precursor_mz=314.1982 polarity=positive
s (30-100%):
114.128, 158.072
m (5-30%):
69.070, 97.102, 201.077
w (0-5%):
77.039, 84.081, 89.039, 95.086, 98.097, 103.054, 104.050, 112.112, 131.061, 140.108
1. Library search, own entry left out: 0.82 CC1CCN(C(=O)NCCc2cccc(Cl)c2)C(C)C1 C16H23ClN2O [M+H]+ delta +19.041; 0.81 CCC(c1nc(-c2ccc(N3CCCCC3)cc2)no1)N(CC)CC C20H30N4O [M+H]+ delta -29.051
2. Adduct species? [M+H]+
3. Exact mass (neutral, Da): 313.1903
4. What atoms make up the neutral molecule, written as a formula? C17H23N5O
5. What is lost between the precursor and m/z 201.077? C7H15N
6. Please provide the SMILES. c1cc(CNC(=O)N2CCC(C)CC2C)cc(-n2cncn2)c1
7. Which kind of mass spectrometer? Bruker timsTOF Pro 2
8. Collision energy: 40 eV
9. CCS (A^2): 178.1
